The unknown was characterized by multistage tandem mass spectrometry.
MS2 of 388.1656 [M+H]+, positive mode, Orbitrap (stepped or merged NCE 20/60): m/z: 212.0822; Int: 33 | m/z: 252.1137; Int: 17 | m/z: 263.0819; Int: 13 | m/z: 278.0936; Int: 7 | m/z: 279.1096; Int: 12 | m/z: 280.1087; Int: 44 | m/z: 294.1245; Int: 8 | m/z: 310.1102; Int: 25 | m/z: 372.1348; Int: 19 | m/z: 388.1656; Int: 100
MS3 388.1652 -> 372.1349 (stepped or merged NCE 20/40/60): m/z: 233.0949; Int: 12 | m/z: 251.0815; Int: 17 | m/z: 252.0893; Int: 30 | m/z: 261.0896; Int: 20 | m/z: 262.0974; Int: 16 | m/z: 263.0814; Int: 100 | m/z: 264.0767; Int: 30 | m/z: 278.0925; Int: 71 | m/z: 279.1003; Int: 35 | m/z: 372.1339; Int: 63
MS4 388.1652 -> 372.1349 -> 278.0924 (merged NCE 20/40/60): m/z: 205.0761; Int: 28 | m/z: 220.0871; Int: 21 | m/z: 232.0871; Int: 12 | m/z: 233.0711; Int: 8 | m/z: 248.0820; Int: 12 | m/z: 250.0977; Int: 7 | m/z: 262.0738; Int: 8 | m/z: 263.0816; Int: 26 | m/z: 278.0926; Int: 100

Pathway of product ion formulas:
C23H22N3O3+ -(CH4)-> C22H18N3O3+ -(C6H6O)-> C16H12N3O2+
- Formula: C23H21N3O3
- Common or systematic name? APS-2-79
- Structural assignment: n1cnc(Nc2ccc(Oc3ccccc3)cc2C)c2cc(OC)c(OC)cc12
